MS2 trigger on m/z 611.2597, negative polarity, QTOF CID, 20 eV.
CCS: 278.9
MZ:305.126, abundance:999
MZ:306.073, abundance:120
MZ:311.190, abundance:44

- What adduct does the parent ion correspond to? [2M-H]-
- Suggest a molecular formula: C14H18N4O4
